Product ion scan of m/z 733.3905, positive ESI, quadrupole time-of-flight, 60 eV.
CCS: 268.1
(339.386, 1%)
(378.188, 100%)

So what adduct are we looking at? [2M+Na]+. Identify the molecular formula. C19H25N5O2.
